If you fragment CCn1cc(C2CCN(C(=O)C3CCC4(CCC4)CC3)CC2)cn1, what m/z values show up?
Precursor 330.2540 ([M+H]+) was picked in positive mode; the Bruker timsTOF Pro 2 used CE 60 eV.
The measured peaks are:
**DOMINANT (>30%)** 79.0545; 81.0449; 81.0701; 84.0807; 109.0764
**INTERMEDIATE (5-30%)** 67.0546; 77.0384; 80.0507; 93.0450; 95.0855; 97.0764; 107.0609; 108.0814; 121.0762; 123.0917; 135.0918; 136.0899; 163.1231; 178.0984; 180.1493
CCS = 191.9
